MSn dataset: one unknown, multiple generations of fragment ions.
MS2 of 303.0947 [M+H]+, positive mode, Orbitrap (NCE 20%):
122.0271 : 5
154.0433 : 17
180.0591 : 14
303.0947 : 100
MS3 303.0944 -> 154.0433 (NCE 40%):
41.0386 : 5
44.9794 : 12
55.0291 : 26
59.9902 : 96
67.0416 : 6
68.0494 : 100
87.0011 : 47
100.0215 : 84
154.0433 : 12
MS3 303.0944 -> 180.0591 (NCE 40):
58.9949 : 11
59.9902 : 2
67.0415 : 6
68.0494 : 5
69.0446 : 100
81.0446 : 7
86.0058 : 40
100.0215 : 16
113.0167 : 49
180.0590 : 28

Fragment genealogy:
C11H19N4O2S2+ -(C5H11NO2S)-> C6H8N3S+
C11H19N4O2S2+ -(C3H9NO2S)-> C8H10N3S+
What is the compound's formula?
C11H18N4O2S2
Give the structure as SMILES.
CN(CC1CN(c2nc(C3CC3)ns2)C1)S(C)(=O)=O
Name:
N-{[1-(3-cyclopropyl-1,2,4-thiadiazol-5-yl)azetidin-3-yl]methyl}-N-methylmethanesulfonamide
